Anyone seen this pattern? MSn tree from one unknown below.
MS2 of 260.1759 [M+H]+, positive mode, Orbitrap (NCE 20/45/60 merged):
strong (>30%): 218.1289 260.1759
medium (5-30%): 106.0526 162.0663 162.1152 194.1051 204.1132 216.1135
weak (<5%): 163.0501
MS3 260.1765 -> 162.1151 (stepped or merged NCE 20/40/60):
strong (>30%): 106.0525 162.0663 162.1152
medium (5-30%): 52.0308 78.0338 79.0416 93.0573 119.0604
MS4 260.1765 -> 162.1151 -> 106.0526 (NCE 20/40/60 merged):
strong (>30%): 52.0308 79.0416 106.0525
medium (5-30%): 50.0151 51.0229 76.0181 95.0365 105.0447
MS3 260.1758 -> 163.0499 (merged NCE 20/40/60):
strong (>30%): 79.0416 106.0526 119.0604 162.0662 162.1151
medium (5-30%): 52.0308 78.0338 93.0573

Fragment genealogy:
C15H22N3O+ -(C5H8NO)-> C10H14N2+ -(C4H8)-> C6H6N2+
Q: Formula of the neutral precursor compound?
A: C15H21N3O
Q: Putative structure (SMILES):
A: CC1CN(C(=O)c2ccnc(N3CCC(C)C3)c2)C1
